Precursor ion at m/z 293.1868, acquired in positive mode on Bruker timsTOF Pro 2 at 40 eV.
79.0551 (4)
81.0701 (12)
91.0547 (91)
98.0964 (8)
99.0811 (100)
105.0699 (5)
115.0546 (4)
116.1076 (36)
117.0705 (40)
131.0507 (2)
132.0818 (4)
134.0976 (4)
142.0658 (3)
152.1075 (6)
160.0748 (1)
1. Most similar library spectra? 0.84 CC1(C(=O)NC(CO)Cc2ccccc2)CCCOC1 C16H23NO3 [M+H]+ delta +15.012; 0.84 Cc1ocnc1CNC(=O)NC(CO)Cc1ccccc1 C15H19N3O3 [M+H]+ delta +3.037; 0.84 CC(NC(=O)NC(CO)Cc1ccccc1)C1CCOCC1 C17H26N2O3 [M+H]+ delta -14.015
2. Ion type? [M+H]+
3. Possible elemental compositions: C16H24N2O3 (+2.8 ppm), C13H28N2O3S (-8.7 ppm), C11H22F2N6O (-9.6 ppm); 14 CHNOPSFCl formulas within 10 ppm
4. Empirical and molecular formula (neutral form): C16H24N2O3
5. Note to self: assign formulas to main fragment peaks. 117.0705 C9H9+; 99.0811 C6H11O+; 91.0547 C7H7+
6. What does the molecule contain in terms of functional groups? alcohol; urea; benzene ring
7. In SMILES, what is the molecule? CC(NC(=O)NC(CO)Cc1ccccc1)C1CCCO1
